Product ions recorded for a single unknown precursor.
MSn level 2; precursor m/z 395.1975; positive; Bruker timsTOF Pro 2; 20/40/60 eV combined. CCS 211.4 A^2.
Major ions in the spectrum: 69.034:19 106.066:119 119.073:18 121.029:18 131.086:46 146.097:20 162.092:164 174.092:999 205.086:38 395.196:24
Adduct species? [M+H]+. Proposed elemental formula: C23H26N2O4. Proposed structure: O=C(NCc1ccc(N2CCCC2=O)cc1)c1ccc(OCC2CCCO2)cc1. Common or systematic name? 4-[(oxolan-2-yl)methoxy]-N-{[4-(2-oxopyrrolidin-1-yl)phenyl]methyl}benzamide.
